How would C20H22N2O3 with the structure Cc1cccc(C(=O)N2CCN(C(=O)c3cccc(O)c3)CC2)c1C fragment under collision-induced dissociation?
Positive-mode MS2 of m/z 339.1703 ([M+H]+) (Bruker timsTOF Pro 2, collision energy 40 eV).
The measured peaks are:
{77.039, 43} "C6H5+"
{79.054, 58} "C6H7+"
{93.034, 76} "C6H5O+"
{103.055, 43} "C8H7+"
{105.070, 626} "C8H9+"
{121.029, 202} "C7H5O2+"
{133.065, 999} "C9H9O+"
